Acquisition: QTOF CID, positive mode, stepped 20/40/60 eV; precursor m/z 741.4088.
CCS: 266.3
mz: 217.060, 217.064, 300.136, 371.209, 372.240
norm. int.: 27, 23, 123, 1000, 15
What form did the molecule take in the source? [2M+H]+. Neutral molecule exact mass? 370.2005. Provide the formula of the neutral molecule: C20H26N4O3. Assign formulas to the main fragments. 371.209 C20H27N4O3+, 300.136 C16H18N3O3+. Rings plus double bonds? 10. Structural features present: amide, tertiary amine, benzene ring, piperidine, pyrrolidine, pyrimidine. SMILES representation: CCn1c(=O)[nH]c2cc(C(=O)N3CCCC(N4CCCC4)C3)ccc2c1=O.
